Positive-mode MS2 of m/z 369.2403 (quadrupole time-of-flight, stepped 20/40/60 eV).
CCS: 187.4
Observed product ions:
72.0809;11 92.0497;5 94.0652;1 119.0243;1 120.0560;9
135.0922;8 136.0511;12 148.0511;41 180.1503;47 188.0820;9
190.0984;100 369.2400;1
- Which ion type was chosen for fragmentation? [M+H]+
- So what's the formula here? C20H28N6O
- State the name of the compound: 3-[2-(dimethylamino)ethyl]-3-[(pyridin-3-yl)methyl]-1-[2-(pyrrolidin-1-yl)pyridin-3-yl]urea
- Connectivity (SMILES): n1cccc(CN(CCN(C)C)C(=O)Nc2cccnc2N2CCCC2)c1
